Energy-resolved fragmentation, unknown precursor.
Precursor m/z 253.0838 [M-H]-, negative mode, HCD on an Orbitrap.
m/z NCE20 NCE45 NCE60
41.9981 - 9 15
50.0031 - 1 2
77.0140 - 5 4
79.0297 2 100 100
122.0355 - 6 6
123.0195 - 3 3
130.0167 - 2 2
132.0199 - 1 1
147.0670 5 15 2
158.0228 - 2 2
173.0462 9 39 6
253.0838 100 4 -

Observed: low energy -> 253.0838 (C12H9N6O-) base peak; high energy -> 79.0297 (C4H3N2-) base peak.
Formula	C12H10N6O
Smiles	Cc1nc2ccc(NC(=O)c3cncnc3)cn2n1
